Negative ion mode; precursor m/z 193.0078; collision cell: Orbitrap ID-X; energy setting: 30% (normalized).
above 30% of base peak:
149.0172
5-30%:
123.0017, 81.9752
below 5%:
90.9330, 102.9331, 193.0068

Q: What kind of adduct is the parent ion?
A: [M-H]-
Q: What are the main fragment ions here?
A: 149.0172 C7H5N2S-
Q: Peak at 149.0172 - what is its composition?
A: C7H5N2S-
Q: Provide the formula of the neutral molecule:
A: C8H6N2O2S
Q: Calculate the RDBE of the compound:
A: 7
Q: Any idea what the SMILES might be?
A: Cc1nsc2ncc(C(=O)O)cc12
